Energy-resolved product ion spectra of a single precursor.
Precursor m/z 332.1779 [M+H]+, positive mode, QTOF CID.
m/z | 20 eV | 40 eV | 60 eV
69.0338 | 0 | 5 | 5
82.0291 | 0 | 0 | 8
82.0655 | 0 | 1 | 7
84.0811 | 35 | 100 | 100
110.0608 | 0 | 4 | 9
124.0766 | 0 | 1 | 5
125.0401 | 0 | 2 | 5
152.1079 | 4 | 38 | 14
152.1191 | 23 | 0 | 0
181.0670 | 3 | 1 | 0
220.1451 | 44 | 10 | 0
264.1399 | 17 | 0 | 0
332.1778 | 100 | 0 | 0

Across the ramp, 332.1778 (C18H23FN3O2+) is the base peak at the low end and 84.0811 (C5H10N+) at the high end.
{"fragments": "264.1399 C15H19FNO2+, 84.0811 C5H10N+", "formula": "C18H22FN3O2", "smiles": "C(=O)(CCCOc1cccc(F)c1)N1CCCC(n2cccn2)C1"}
